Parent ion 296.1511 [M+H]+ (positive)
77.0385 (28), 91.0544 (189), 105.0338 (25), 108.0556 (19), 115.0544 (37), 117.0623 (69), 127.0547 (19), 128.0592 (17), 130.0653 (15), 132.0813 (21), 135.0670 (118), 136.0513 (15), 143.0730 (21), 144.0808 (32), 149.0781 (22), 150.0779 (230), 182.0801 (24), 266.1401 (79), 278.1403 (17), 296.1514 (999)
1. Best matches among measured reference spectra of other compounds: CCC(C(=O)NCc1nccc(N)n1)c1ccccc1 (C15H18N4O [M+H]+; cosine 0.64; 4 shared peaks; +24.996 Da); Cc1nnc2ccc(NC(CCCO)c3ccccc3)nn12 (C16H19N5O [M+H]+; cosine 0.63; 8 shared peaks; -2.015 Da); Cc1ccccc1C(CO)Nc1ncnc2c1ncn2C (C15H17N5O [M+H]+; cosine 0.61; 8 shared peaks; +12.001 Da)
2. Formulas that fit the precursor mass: C16H17N5O (+1.7 ppm), C15H21NO5 (+6.3 ppm), C13H23F2NO2S (+7.0 ppm), C11H23FN3O3P (-7.7 ppm); 20 CHNOPSFCl formulas within 10 ppm
3. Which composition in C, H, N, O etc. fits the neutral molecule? C16H17N5O
4. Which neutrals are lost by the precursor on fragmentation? CH2O (formaldehyde) to 266.1401
5. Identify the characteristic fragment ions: 91.0544 = benzyl/tropylium, 77.0385 = phenyl
6. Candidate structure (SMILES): Cc1nnc2ccc(NC3CCOC3c3ccccc3)nn12
7. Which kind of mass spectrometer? Bruker timsTOF Pro 2
8. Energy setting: 20/40/60 eV combined
9. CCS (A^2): 168.4
